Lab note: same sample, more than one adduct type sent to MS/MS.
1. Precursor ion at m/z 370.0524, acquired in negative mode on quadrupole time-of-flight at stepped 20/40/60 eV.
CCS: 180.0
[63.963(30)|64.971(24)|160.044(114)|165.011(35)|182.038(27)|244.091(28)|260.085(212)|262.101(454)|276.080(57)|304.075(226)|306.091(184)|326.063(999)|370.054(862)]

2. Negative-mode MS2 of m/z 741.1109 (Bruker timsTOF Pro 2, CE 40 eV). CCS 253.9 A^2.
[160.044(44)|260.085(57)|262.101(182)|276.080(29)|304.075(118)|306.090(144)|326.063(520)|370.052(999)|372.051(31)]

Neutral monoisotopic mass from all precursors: 371.0597 from 370.0524 as [M-H]-; 371.0591 from 741.1109 as [2M-H]-.
1. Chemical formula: C16H18ClNO5S
2. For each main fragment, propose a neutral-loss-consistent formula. from the [M-H]- precursor, 326.063 C15H17ClNO3S-, 306.091 C16H17ClNO3-, 304.075 C16H15ClNO3-, 262.101 C15H17ClNO-, 260.085 C15H15ClNO-
3. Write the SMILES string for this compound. O=C(O)C1CCS(=O)(=O)C12CN(C(=O)CCc1ccccc1Cl)C2
